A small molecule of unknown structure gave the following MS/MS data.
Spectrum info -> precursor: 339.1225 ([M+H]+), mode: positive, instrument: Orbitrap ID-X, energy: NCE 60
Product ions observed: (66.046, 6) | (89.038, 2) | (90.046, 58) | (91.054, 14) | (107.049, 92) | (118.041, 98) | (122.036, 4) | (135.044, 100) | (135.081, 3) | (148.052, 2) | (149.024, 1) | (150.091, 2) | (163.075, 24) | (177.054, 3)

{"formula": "C20H18O5", "smiles": "CCOC(=O)c1ccc(COc2ccc3c(C)cc(=O)oc3c2)cc1"}
